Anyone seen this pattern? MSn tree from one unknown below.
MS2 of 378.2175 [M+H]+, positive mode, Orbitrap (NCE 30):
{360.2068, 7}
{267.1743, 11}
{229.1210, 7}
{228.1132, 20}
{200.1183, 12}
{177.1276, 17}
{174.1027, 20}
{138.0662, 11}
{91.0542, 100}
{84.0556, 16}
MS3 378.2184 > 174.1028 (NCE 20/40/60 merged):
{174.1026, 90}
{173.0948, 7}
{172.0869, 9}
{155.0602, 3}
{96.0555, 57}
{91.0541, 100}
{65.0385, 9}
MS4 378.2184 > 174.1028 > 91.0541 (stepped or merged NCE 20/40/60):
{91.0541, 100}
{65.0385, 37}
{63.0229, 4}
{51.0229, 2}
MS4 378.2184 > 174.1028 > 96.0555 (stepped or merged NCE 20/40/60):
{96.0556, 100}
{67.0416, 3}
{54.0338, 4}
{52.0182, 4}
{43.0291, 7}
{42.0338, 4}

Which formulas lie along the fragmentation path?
C23H28N3O2+ -(C13H16O2)-> C10H12N3+ -(C3H5N3)-> C7H7+
C23H28N3O2+ -(C13H16O2)-> C10H12N3+ -(C6H6)-> C4H6N3+
Write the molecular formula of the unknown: C23H27N3O2. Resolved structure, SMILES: Cc1ccc(C(C)C)c(OC(C)C(=O)Nc2ccnn2Cc2ccccc2)c1.
